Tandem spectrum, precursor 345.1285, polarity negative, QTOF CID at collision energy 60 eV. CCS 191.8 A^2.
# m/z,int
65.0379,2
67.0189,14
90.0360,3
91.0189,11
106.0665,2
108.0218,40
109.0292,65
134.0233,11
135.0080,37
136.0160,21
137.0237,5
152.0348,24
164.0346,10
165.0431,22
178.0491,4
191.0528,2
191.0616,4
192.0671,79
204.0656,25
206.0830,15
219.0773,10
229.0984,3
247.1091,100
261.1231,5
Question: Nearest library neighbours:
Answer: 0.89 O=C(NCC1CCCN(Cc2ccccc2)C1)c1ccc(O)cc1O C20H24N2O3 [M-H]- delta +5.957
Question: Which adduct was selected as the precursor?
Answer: [M-H]-
Question: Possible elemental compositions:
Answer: C11H22N8OS2 (-0.1 ppm), C18H22N2O3S (+1.9 ppm), C16H27O4PS (-2.9 ppm), C11H25ClFN4O3P (+6.0 ppm), C11H27N2O6PS (+8.8 ppm); 78 CHNOPSFCl formulas within 10 ppm
Question: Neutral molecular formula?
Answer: C18H22N2O3S
Question: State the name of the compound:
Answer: 2,4-dihydroxy-N-({1-[(thiophen-2-yl)methyl]piperidin-4-yl}methyl)benzamide
Question: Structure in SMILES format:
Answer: O=C(NCC1CCN(Cc2cccs2)CC1)c1ccc(O)cc1O
